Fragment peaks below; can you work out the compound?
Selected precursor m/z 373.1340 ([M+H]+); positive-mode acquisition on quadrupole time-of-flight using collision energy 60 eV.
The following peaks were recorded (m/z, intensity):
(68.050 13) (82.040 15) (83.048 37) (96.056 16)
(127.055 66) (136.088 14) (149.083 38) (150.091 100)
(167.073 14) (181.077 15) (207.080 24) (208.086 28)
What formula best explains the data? C18H20N4O3S. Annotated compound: N-[2-(methoxymethyl)-5H,6H,7H,8H-[1,2,4]triazolo[1,5-a]pyridin-8-yl]naphthalene-2-sulfonamide. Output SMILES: S(=O)(=O)(NC1CCCn2nc(COC)nc21)c1ccc2ccccc2c1.
